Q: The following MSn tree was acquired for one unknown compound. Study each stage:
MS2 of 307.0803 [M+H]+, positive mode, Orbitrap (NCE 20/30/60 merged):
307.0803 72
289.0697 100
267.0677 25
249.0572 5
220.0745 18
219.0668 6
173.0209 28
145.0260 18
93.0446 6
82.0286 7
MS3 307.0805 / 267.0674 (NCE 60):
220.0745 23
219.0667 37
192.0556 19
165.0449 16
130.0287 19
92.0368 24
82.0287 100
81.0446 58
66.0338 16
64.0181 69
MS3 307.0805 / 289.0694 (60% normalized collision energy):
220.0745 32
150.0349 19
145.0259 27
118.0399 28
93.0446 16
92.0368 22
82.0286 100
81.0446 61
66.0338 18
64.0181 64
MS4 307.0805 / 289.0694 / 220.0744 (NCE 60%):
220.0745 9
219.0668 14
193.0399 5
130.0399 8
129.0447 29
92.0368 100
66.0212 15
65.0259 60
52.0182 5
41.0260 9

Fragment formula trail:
C14H10F3N4O+, minus F2H2 gives C14H8FN4O+
C14H10F3N4O+, minus H2O gives C14H8F3N4+, minus CF3 gives C13H8N4+
{"formula": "C14H9F3N4O", "name": "N-{[1,2,4]TRIAZOLO[1,5-A]PYRIDIN-8-YL}-2-(TRIFLUOROMETHYL)BENZAMIDE", "smiles": "c1cc(NC(=O)c2ccccc2C(F)(F)F)c2ncnn2c1"}
